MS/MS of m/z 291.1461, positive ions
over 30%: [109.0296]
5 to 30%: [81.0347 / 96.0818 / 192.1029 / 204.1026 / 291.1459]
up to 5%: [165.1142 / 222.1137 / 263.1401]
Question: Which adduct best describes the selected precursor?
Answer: [M+H]+
Question: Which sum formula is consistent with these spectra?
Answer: C14H18N4O3
Question: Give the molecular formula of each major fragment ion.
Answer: 204.1026 C12H14NO2+, 192.1029 C11H14NO2+, 109.0296 C6H5O2+, 96.0818 C6H10N+, 81.0347 C5H5O+
Question: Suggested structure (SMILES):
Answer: Cc1cc(C(=O)N2CCCC(O)(Cn3ccnn3)C2)co1
Question: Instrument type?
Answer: Bruker timsTOF Pro 2
Question: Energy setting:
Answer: stepped 20/40/60 eV
Question: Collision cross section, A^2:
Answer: 164.6
